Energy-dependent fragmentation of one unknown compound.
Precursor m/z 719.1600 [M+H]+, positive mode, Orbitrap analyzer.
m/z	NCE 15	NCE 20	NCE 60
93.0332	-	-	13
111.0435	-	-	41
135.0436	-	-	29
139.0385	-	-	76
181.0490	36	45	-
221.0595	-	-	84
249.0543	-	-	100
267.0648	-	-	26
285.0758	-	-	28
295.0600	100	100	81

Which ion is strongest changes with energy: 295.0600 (C17H11O5+) at the low end, 249.0543 (C16H9O3+) at the high end.
Formula	C36H30O16
Np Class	Shikimates and Phenylpropanoids > Lignans
Name	Rabdosiin
Smiles	O=C(OC(Cc1ccc(O)c(O)c1)C(=O)O)C1=Cc2cc(O)c(O)cc2C(c2ccc(O)c(O)c2)C1C(=O)OC(Cc1ccc(O)c(O)c1)C(=O)O
